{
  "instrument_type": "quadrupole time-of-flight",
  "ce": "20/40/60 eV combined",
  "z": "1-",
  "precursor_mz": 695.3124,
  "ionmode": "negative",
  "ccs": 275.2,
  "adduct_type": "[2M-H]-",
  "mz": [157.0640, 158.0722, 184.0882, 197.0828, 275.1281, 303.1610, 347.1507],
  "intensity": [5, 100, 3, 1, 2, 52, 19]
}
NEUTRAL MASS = 348.1586
FORMULA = C20H20N4O2
SMILES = Cc1ccccc1C(C(=O)O)N1CCn2c(nnc2-c2ccccc2)C1
NAME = 2-(2-methylphenyl)-2-{3-phenyl-5H,6H,7H,8H-[1,2,4]triazolo[4,3-a]pyrazin-7-yl}acetic acid
